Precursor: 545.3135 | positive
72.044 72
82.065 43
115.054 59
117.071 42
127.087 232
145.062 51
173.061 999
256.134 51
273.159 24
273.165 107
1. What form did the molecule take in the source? [2M+H]+
2. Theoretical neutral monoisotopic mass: 272.1525
3. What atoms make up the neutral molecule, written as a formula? C16H20N2O2
4. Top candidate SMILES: Cc1c(C(=O)N2CCC(CN)C2)oc2c(C)cccc12
5. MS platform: Bruker timsTOF Pro 2
6. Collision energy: 60 eV
7. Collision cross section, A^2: 227.6
